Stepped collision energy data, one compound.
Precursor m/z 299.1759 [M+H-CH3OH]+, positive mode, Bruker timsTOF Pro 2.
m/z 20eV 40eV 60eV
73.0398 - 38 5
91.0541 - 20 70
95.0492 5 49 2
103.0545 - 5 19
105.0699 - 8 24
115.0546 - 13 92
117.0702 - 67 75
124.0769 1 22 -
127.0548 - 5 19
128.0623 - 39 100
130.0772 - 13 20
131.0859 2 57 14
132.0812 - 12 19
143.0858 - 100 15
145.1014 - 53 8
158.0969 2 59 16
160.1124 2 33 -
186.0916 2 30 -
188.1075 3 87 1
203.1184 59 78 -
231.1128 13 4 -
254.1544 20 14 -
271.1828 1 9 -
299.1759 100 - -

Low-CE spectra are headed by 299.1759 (C18H23N2O2+); high-CE spectra are headed by 128.0623 (C10H8+).
Best-fit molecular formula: C19H26N2O3. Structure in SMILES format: COC(C)(C(=O)N1CCC(C(N)=O)(c2ccccc2)CC1)C1CC1. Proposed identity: 1-(2-cyclopropyl-2-methoxypropanoyl)-4-phenylpiperidine-4-carboxamide.
